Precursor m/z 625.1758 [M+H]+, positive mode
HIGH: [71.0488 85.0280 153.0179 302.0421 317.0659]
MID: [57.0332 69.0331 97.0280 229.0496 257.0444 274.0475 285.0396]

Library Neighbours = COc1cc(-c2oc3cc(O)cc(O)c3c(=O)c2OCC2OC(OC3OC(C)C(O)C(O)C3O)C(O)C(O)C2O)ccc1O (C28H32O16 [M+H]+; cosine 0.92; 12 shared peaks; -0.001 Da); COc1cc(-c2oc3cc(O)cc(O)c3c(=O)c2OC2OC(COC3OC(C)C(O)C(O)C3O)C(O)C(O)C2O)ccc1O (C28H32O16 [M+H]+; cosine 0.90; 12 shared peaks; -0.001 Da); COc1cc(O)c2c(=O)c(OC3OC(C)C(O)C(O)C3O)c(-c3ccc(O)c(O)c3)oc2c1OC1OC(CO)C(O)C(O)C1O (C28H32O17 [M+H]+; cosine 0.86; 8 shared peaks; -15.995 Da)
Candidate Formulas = C28H32O16 (-0.8 ppm), C20H34ClFN4O15 (-1.3 ppm), C35H30Cl2N4O3 (-1.6 ppm), C39H23F3N2O3 (+3.9 ppm); 533 CHNOPSFCl formulas within 5 ppm
Formula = C28H32O16
Fragments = 317.0659 C16H13O7+, 302.0421 C15H10O7+, 153.0179 C7H5O4+, 85.0280 C4H5O2+, 71.0488 C4H7O+
Rdbe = 13
Np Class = Shikimates and Phenylpropanoids > Flavonoids > Flavonols
Groups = phenol; alcohol; methoxy; glycoside; benzene ring
Name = Isorhamnetin 3-neohesperidoside
Smiles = COc1cc(-c2oc3cc(O)cc(O)c3c(=O)c2OC2OC(CO)C(O)C(O)C2OC2OC(C)C(O)C(O)C2O)ccc1O
Reported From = Calendula officinalis, Zea mays
Instrument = Orbitrap ID-X
Collision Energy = 60% (normalized)
